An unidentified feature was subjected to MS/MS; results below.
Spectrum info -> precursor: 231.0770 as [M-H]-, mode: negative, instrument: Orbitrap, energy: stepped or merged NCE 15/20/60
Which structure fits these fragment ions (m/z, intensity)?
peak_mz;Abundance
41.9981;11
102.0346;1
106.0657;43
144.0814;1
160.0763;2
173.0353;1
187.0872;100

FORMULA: C12H12N2O3
SMILES: Cc1cccc(N2N=C(C(=O)O)CCC2=O)c1
